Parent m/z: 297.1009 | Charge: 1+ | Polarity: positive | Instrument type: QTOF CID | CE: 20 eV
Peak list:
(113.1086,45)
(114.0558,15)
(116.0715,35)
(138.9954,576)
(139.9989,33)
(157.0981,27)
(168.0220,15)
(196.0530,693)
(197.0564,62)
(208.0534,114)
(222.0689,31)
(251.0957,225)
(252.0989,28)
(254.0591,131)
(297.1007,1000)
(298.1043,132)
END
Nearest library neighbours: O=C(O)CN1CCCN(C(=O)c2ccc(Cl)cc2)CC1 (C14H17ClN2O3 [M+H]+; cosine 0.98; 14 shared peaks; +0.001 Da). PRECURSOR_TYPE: [M+H]+. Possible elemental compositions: C14H17ClN2O3 (+2.9 ppm), C10H10F2N8O (-3.2 ppm), C13H17N2O4P (+3.5 ppm), C12H19ClF2N2S (+3.6 ppm), C9H15ClF2N6O (-9.4 ppm); 42 CHNOPSFCl formulas within 10 ppm. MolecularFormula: C14H17ClN2O3. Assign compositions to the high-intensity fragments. 254.0591 C12H13ClNO3+; 251.0957 C13H16ClN2O+; 222.0689 C12H13ClNO+; 208.0534 C11H11ClNO+; 196.0530 C10H11ClNO+; 138.9954 C7H4ClO+; 116.0715 C5H10NO2+; 113.1086 C6H13N2+. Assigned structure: O=C(O)CN1CCCN(C(=O)c2ccccc2Cl)CC1. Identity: 2-[4-(2-chlorobenzoyl)-1,4-diazepan-1-yl]acetic acid.
